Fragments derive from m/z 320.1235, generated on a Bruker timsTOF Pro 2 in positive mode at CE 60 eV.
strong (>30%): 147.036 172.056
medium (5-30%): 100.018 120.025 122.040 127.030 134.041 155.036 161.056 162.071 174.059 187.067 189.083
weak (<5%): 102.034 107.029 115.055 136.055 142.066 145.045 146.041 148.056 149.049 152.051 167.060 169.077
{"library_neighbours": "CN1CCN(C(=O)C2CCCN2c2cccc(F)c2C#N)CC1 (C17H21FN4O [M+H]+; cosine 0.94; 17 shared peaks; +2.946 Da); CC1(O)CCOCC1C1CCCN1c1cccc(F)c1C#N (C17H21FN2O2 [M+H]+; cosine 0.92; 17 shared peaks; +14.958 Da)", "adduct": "[M+H]+", "neutral_mass": "319.1155", "formula": "C16H18FN3OS", "precursor_ion": "C16H19FN3OS+", "smiles": "N#Cc1c(F)cccc1N1CCCC1C(=O)N1CCSCC1"}
